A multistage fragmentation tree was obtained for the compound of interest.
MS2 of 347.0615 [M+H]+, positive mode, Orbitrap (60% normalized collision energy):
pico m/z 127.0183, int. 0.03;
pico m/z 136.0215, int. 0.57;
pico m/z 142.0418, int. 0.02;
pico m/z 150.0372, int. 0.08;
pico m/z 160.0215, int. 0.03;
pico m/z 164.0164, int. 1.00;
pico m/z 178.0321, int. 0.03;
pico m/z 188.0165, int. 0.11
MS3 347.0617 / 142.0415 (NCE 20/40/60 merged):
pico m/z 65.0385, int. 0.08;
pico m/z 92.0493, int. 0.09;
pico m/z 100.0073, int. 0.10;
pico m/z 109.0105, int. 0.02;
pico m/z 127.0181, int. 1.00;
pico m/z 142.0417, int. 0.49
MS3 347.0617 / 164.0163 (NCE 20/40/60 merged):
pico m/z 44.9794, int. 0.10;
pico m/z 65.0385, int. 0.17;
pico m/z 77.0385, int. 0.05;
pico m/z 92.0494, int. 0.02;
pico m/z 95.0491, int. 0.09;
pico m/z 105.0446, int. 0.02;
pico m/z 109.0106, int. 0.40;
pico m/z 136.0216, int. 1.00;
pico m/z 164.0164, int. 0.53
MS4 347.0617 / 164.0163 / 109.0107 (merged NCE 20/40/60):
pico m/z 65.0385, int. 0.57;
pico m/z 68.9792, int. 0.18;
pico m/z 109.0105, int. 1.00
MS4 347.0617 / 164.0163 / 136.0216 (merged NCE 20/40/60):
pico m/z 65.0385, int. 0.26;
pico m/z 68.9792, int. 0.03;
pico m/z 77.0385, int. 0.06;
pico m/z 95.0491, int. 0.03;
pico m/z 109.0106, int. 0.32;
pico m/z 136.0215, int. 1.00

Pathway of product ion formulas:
C17H16ClN2O2S+, minus C10H7NO2S gives C7H9ClN+
C17H16ClN2O2S+, minus C9H10ClNO gives C8H6NOS+, minus C2HNO gives C6H5S+
C17H16ClN2O2S+, minus C9H10ClNO gives C8H6NOS+, minus CO gives C7H6NS+
Elemental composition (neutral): C17H15ClN2O2S
Structural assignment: CN(C(=O)CC1Sc2ccccc2NC1=O)c1ccc(Cl)cc1
